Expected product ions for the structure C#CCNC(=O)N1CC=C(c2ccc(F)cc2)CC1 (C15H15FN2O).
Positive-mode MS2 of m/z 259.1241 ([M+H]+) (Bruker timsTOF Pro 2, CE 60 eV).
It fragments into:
82.0295 (5), 83.0297 (6), 101.0392 (12), 109.0456 (45), 111.0558 (8), 121.0438 (6), 125.0393 (7), 127.0543 (8), 133.0454 (21), 145.0446 (7), 146.0531 (100), 159.0609 (6)
CCS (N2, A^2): 163.0
